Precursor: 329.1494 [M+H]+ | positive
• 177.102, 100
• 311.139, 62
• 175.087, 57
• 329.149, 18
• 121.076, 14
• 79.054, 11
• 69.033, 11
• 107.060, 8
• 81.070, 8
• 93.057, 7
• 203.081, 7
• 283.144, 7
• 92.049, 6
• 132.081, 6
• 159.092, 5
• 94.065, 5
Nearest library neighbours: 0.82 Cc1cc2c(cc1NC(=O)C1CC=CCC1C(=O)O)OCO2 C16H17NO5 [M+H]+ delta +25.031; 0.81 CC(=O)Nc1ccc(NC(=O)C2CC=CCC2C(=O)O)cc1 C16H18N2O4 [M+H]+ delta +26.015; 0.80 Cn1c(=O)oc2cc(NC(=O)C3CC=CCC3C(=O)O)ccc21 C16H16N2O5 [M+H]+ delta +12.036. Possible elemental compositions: C18H20N2O4 (-0.6 ppm), C13H21ClN6O2 (+2.0 ppm), C11H20N8O2S (-2.6 ppm), C13H20F4N2O3 (+3.4 ppm); 26 CHNOPSFCl formulas within 5 ppm. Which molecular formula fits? C18H20N2O4. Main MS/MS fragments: 311.139 C18H19N2O3+; 177.102 C10H13N2O+; 175.087 C10H11N2O+; 121.076 C7H9N2+; 79.054 C6H7+. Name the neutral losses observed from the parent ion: H2O (water) to 311.139. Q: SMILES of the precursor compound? O=C(O)C1CC=CCC1C(=O)Nc1ccc(N2CCCC2=O)cc1. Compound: 6-{[4-(2-oxo-1-pyrrolidinyl)anilino]carbonyl}-3-cyclohexene-1-carboxylic acid. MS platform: Orbitrap ID-X, MSn scans merged into one pseudo-MS2. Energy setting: NCE 15/20/30/40/60 merged.
